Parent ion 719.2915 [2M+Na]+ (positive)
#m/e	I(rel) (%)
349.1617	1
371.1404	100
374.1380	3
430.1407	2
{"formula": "C18H24N2O3S", "instrument": "Bruker timsTOF Pro 2", "collision_energy": "20 eV", "ccs": "258.7"}
